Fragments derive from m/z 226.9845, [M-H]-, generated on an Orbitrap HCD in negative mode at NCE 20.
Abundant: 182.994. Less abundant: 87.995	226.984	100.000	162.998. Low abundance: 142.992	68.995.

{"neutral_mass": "227.9913", "formula": "C6H4ClF3N2O2", "smiles": "Cn1nc(C(=O)O)c(Cl)c1C(F)(F)F"}
